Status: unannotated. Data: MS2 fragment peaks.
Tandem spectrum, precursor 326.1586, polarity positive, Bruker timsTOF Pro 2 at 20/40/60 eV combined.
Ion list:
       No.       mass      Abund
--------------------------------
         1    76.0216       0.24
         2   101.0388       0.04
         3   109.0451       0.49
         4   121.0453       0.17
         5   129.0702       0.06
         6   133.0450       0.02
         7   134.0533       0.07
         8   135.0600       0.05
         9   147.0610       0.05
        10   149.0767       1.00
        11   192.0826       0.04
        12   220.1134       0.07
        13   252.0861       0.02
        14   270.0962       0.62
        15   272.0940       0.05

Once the [M+H]+ adduct is accounted for, M = 326.1586 - 1.0073 = 325.1513 Da.
formula_candidates=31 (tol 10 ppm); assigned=C17H24FNO2S; error=+0.4 ppm; rdbe=6
Observed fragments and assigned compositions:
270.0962 C13H17FNO2S+, loss of butene (C4H8)
149.0767 C10H10F+, loss of C7H15NO2S
121.0453 C8H6F+, loss of C9H19NO2S
109.0451 C7H6F+, loss of C10H19NO2S; fluorobenzyl
76.0216 C2H6NS+, loss of C15H19FO2
Substructure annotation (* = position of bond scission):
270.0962 *S(=O)CCNC(=O)C1(c2cccc(F)c2)CCC1
149.0767 *C1(c2cccc(F)c2)CCC1
Answer: C17H24FNO2S, CC(C)(C)S(=O)CCNC(=O)C1(c2cccc(F)c2)CCC1
